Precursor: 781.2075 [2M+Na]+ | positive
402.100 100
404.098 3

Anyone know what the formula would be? C19H17N5O2S. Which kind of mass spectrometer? Bruker timsTOF Pro 2. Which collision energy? 40 eV. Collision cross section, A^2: 261.1.
